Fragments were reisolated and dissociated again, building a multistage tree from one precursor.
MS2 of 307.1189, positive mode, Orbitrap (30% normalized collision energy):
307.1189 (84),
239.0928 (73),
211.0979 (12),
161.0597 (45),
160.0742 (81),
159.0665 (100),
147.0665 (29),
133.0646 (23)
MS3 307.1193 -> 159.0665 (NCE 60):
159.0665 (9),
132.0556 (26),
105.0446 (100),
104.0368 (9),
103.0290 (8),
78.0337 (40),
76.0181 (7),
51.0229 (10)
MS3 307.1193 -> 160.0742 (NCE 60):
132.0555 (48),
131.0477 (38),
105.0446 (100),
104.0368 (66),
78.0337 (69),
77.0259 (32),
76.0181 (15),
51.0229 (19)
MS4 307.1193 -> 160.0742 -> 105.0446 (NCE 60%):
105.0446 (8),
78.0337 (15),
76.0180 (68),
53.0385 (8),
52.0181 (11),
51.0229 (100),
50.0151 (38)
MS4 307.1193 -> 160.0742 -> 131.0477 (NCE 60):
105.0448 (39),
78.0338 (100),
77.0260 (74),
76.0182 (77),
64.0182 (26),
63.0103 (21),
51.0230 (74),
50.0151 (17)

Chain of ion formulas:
C17H15N4O2+ -(C9H8O2)-> C8H7N4+
C17H15N4O2+ -(C9H7O2)-> C8H8N4+ -(CH3N)-> C7H5N3+
{"adduct": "[M+H]+", "formula": "C17H14N4O2", "smiles": "c1coc(C(CNc2ncnc3cnccc23)c2ccco2)c1"}
